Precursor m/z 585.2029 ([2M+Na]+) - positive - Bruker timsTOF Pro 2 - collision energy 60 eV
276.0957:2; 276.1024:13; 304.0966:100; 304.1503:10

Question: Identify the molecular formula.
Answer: C14H16FNO4
Question: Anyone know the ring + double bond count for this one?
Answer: 7
